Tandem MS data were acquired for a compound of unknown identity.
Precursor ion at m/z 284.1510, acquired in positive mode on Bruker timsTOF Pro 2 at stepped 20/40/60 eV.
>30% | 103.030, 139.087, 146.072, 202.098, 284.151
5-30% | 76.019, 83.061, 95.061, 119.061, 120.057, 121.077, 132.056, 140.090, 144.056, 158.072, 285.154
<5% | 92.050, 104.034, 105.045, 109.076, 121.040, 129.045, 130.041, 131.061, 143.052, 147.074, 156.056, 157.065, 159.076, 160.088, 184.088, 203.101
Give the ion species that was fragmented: [M+H]+. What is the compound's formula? C15H17N5O. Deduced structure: Cc1cnn(CC2CN(c3cc(C#N)ccn3)CCO2)c1.
